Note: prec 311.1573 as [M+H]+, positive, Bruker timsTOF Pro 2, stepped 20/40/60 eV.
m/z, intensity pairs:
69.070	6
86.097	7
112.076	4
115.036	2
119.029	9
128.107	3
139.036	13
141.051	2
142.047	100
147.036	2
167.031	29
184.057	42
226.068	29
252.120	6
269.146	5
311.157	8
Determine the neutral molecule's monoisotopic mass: 310.1493
Precursor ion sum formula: C16H21F2N2O2+
Formula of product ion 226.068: C11H10F2NO2+
For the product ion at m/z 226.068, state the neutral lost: C5H11N
Empirical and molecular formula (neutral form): C16H20F2N2O2
Unsaturation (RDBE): 7
Does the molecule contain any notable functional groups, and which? amide, benzene ring, aryl fluoride
Connectivity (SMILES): CC(=O)NC(CC(=O)NC1CCCC1)c1c(F)cccc1F
